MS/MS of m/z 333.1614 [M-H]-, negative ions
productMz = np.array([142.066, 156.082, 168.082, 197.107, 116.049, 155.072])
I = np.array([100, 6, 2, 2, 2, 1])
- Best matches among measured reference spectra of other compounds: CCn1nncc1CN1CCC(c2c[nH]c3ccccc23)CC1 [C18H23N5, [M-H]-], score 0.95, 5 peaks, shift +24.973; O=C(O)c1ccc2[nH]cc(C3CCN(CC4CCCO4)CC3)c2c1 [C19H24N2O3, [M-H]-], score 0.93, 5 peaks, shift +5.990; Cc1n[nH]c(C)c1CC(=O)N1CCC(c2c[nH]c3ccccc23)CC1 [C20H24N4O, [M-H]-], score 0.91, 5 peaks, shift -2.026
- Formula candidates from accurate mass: C21H22N2O2 (+1.6 ppm), C8H24F2N8O2S (-7.3 ppm), C18H23F5 (-9.9 ppm); 39 CHNOPSFCl formulas within 10 ppm
- Which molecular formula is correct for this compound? C21H22N2O2
- Proper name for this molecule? 2-{[4-(1H-indol-3-yl)piperidin-1-yl]methyl}benzoic acid
- Elucidated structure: O=C(O)c1ccccc1CN1CCC(c2c[nH]c3ccccc23)CC1
- MS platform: Bruker timsTOF Pro 2
- Which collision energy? 60 eV
- CCS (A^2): 180.4
